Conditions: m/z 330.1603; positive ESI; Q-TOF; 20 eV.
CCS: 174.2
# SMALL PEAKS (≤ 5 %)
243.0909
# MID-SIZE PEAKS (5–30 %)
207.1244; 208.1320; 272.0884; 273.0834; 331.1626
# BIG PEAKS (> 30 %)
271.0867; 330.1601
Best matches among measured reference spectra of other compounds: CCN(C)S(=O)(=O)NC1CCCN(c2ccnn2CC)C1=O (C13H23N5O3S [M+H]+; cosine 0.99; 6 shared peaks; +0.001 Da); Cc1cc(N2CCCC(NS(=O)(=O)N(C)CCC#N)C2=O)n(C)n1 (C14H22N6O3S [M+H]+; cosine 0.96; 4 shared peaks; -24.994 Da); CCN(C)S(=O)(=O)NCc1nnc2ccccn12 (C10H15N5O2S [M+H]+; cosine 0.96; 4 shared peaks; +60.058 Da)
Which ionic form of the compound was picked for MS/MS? [M+H]+
Elemental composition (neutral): C13H23N5O3S
Which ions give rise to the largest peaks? 271.0867 C10H15N4O3S+, 207.1244 C10H15N4O+
Which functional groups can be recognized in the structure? lactam; sulfonamide; pyrazole
Report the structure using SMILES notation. CCN(C)S(=O)(=O)NC1CCCN(c2cc(C)nn2C)C1=O
Compound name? 1-(1,3-dimethyl-1H-pyrazol-5-yl)-3-{[ethyl(methyl)sulfamoyl]amino}piperidin-2-one
